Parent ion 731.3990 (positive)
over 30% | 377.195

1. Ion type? [2M+Na]+
2. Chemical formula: C20H26N4O2
3. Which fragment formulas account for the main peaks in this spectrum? 377.195 C20H26N4NaO2+
4. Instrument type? Bruker timsTOF Pro 2
5. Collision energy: stepped 20/40/60 eV
6. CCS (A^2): 273.4
